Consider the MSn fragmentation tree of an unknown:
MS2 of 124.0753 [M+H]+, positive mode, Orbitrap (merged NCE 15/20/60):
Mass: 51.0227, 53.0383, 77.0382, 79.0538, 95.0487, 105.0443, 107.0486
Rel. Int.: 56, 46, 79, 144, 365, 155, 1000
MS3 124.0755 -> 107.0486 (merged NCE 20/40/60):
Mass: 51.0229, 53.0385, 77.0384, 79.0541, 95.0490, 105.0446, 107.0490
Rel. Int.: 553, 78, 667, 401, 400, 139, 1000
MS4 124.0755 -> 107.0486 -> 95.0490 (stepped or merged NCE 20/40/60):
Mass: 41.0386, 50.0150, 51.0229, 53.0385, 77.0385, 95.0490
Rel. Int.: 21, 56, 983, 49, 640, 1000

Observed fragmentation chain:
C7H10NO+ -(H3N)-> C7H7O+ -(C)-> C6H7O+
Q: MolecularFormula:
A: C7H9NO
Q: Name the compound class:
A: Benzene and substituted derivatives
Q: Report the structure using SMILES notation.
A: NCc1ccccc1O
Q: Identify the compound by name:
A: 2-(Aminomethyl)phenol
